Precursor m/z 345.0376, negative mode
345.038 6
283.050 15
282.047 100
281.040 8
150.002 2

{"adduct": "[M-H]-", "neutral_mass": "346.0446", "formula": "C16H14N2O3S2", "fragments": "282.047 C15H10N2O2S-; 281.040 C15H9N2O2S-", "smiles": "CS(=O)Cc1cccc(NC(=O)c2csc(-c3ccoc3)n2)c1", "instrument": "Bruker timsTOF Pro 2", "collision_energy": "20 eV", "ccs": "187.7"}
